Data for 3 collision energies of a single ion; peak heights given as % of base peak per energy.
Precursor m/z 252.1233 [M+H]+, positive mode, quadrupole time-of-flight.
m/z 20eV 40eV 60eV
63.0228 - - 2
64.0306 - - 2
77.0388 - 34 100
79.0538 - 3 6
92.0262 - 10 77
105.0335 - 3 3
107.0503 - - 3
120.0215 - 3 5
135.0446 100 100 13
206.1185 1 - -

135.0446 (C8H7O2+) is most intense at low collision energy but is overtaken by 77.0388 (C6H5+) at high collision energy.
Based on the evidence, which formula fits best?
C13H17NO4
Report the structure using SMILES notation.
COc1ccccc1C(=O)NC(C(=O)O)C(C)C
